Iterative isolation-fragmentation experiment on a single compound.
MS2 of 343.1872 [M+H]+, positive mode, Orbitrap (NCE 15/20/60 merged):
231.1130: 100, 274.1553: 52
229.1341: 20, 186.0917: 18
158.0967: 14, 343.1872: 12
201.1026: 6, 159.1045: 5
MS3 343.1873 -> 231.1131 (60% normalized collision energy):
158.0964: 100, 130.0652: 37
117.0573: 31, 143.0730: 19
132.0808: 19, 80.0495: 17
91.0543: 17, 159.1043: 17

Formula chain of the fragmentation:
C17H23N6O2+ -(C4H8N4)-> C13H15N2O2+
FORMULA	C17H22N6O2
NAME	1-(4-{[2-(1H-1,2,4-triazol-1-yl)ethyl]carbamoyl}phenyl)piperidine-3-carboxamide
SMILES	NC(=O)C1CCCN(c2ccc(C(=O)NCCn3cncn3)cc2)C1
